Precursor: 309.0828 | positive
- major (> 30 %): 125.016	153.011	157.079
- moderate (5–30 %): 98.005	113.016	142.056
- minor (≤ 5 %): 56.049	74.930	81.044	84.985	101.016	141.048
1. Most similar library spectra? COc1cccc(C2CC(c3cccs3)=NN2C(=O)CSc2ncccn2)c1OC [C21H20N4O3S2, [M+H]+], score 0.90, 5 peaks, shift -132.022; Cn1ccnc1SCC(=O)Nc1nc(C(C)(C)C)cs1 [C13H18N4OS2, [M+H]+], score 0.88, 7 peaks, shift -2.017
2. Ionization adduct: [M+H]+
3. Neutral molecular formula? C13H16N4OS2
4. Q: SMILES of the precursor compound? CC(C)(C)c1csc(NC(=O)CSc2ncccn2)n1
5. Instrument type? Orbitrap ID-X
6. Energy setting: NCE 60
